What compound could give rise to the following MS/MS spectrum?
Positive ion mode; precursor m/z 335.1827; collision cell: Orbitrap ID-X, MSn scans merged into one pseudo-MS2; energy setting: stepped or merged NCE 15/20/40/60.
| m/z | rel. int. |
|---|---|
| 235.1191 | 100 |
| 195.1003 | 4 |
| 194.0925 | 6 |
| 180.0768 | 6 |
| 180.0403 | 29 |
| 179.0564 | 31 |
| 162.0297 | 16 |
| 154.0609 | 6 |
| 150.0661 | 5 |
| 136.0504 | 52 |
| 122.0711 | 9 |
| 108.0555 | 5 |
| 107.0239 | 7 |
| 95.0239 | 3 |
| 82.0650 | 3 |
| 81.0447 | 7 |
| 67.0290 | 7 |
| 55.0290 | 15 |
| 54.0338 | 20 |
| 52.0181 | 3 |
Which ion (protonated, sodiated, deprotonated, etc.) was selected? [M+H]+. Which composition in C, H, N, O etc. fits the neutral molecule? C15H22N6O3. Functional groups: lactam, tertiary amine, piperazine, imidazole, pyrimidine. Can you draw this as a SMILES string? CCCCn1c(=O)[nH]c(=O)c2c1nc(CN1CCNC(=O)C1)n2C.
